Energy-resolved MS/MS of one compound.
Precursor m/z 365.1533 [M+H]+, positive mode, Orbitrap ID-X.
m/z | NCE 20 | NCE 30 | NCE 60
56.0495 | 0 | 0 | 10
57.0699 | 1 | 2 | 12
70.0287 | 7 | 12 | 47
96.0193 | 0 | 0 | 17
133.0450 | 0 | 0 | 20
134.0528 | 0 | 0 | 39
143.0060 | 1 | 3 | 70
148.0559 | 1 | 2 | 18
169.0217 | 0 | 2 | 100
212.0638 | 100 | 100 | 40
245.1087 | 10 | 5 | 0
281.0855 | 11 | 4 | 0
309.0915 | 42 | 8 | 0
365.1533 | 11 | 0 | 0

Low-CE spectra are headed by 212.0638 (C11H12ClFN+); high-CE spectra are headed by 169.0217 (C9H7ClF+).
- So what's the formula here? C18H22ClFN4O
- Predicted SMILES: CC(C)(C)n1cc(C(=O)N2CCCC2Cc2c(F)cccc2Cl)nn1
